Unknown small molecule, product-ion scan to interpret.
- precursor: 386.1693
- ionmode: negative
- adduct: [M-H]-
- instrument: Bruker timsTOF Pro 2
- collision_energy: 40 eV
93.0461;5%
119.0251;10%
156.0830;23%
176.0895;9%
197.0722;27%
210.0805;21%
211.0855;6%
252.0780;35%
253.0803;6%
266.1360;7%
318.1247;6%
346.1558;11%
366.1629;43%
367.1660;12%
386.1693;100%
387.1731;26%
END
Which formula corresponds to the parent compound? C21H23F2N3O2. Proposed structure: CC1(C(=O)NCc2ccc(C(=O)Nc3ccncc3)cc2)CCC(F)(F)CC1.
